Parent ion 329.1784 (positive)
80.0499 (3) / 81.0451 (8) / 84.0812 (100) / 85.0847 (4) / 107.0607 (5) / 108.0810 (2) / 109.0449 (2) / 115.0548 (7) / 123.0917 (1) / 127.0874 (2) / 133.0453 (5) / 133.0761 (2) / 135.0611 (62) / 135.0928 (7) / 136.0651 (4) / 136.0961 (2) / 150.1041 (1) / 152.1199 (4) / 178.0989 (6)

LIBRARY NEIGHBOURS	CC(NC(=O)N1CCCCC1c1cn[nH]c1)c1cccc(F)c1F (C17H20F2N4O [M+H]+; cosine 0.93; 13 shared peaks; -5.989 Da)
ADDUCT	[M+H]+
NEUTRAL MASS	328.1699
CANDIDATE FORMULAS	C17H28O4S (+0.9 ppm), C18H21FN4O (+3.6 ppm), C17H25FO5 (+7.7 ppm), C11H18F2N10 (+8.3 ppm), C13H30ClN2O3P (+8.7 ppm); 37 CHNOPSFCl formulas within 10 ppm
FORMULA	C18H21FN4O
FRAGMENTS	178.0989 C9H12N3O+, 135.0611 C9H8F+, 115.0548 C9H7+, 84.0812 C5H10N+, 81.0451 C4H5N2+
SMILES	O=C(NC1CCc2c(F)cccc21)N1CCCCC1c1cn[nH]c1
INSTRUMENT	Bruker timsTOF Pro 2
COLLISION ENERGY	40 eV
CCS	178.4
